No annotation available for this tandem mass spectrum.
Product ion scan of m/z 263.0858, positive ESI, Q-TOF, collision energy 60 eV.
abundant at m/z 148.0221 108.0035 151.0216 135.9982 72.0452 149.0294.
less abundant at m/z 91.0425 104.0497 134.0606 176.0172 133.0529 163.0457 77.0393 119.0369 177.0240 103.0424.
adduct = [M+H]+
neutral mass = 262.0776
precursor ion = C13H15N2O2S+
fragments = 149.0294 C8H7NS+, 148.0221 C8H6NS+, 72.0452 C3H6NO+
diagnostic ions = 77.0393 = phenyl
formula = C13H14N2O2S
rdbe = 8
groups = amide, methoxy, benzene ring, thiazole
smiles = COc1ccc(-c2ncc(C(=O)N(C)C)s2)cc1
